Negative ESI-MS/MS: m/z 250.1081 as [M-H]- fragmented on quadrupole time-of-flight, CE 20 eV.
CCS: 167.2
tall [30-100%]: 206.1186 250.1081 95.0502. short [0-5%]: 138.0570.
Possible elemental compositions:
C13H17NO4 (-1.5 ppm), C7H18N5O3P (+2.6 ppm), C14H18FNS (+3.9 ppm), C9H13N7O2 (+9.2 ppm); 10 CHNOPSFCl formulas within 10 ppm
Give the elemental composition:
C13H17NO4
Annotate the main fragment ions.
206.1186 C12H16NO2-; 95.0502 C6H7O-
Can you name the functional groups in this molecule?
carboxylic acid, amide, pyrrolidine, furan
Give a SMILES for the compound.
CCc1ccc(C(=O)N2CCC(C)(C(=O)O)C2)o1
